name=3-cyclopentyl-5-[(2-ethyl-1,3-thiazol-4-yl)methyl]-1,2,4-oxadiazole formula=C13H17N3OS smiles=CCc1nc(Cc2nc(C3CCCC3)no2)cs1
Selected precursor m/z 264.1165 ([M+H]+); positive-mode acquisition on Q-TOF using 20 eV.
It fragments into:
111.092 12
126.038 100
154.033 27
196.054 4
264.117 38
